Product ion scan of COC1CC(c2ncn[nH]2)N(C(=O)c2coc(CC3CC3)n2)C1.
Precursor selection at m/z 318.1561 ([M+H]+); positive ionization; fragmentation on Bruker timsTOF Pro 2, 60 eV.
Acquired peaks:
masses = [65.039,67.055,68.050,70.040,77.039,78.034,80.049,93.045,93.058,94.066,95.050,96.045,96.056,108.055,120.056,122.061,126.043,135.066,150.055,205.098]
heights = [20,56,22,10,16,25,5,11,22,37,10,6,17,9,82,50,5,10,100,8]
ion = ["C5H5+","C5H7+","C4H6N+","C2H4N3+","","C5H4N+","C5H6N+","C5H5N2+","C6H7N+","C6H8N+","","C5H6NO+","C4H6N3+","C5H6N3+","C6H6N3+","C7H8NO+","","C6H7N4+","C8H8NO2+","C11H13N2O2+"]
